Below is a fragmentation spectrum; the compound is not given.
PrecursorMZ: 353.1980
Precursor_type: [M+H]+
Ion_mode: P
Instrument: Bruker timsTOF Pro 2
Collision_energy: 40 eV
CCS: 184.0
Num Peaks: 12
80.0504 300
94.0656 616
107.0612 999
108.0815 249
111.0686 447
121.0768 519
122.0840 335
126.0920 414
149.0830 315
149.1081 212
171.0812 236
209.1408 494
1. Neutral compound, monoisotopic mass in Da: 352.1899
2. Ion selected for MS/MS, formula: C20H25N4O2+
3. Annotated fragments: 121.0768 C7H9N2+, 107.0612 C6H7N2+, 94.0656 C6H8N+
4. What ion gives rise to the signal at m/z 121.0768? C7H9N2+
5. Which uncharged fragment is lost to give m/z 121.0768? C13H16N2O2
6. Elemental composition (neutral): C20H24N4O2
7. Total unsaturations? 11
8. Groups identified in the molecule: methoxy, tertiary amine, benzene ring, pyrrolidine
9. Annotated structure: COC1CN(CCOc2cccc3ccccc23)CC1c1cn(C)nn1
